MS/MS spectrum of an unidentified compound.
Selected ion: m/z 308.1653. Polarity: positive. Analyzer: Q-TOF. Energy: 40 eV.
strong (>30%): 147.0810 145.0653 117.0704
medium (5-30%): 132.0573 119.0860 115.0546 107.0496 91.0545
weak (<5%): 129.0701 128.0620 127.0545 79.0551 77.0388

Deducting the [M+H]+ adduct from the precursor gives 308.1653 - 1.0073 = 307.1580 Da.
Mass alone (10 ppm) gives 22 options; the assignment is C20H21NO2, error +2.6 ppm, RDBE 11.
Proposed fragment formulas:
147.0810 C10H11O+, loss of C10H11NO
145.0653 C10H9O+, loss of C10H13NO
119.0860 C9H11+, loss of C11H11NO2
117.0704 C9H9+, loss of C11H13NO2
115.0546 C9H7+, loss of C11H15NO2
107.0496 C7H7O+, loss of C13H15NO; hydroxybenzyl
91.0545 C7H7+, loss of C13H15NO2; benzyl/tropylium
The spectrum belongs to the C20H21NO2 compound O=C(NCCc1ccc2c(c1)CCO2)c1cccc2c1CCC2.
